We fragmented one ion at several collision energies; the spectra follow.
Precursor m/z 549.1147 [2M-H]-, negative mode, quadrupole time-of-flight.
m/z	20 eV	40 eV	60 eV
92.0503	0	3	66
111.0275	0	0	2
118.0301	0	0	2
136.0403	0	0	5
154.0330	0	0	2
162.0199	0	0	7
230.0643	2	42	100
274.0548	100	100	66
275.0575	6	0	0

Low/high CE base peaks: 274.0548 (C14H12NO3S-) / 230.0643 (C13H12NOS-).
{"fragments": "274.0548 C14H12NO3S-; 230.0643 C13H12NOS-; 92.0503 C6H6N-", "formula": "C14H13NO3S", "smiles": "CC(C(=O)Nc1cccc(C(=O)O)c1)c1ccsc1"}
